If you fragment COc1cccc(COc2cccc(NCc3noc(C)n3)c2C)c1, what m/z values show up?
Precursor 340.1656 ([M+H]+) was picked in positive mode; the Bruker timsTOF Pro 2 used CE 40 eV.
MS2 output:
# big peaks
121.065 [C8H9O+]
# mid-size peaks
91.055 [C7H7+], 134.061 [C8H8NO+]
# small peaks
77.040 [C6H5+], 106.042, 148.078 [C9H10NO+], 176.083 [C9H10N3O+], 256.134 [C16H18NO2+]
